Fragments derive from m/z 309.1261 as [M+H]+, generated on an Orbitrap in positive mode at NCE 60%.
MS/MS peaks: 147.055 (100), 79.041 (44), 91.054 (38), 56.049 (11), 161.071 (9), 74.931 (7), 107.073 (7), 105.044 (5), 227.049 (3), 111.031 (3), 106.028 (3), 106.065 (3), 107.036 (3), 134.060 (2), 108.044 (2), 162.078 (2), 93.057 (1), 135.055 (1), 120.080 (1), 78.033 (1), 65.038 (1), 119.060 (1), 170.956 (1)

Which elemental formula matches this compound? C15H20N2O3S. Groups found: amide, sulfone, pyridine. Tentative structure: O=C(c1cccnc1)N1CC(S(=O)(=O)C2CCCCC2)C1.
